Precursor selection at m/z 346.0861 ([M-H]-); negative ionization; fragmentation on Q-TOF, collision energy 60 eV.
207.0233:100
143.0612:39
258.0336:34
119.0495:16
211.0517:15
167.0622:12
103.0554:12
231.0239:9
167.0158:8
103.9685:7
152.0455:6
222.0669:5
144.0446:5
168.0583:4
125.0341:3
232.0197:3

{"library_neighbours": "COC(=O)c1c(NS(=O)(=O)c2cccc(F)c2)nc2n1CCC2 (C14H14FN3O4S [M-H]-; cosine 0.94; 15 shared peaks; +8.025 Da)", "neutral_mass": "347.0940", "formula": "C16H17N3O4S", "groups": "ester; methoxy; sulfonamide; benzene ring; imidazole", "smiles": "C=Cc1ccc(S(=O)(=O)Nc2nc3n(c2C(=O)OC)CCC3)cc1", "name": "methyl 2-(4-ethenylbenzenesulfonamido)-5H,6H,7H-pyrrolo[1,2-a]imidazole-3-carboxylate"}
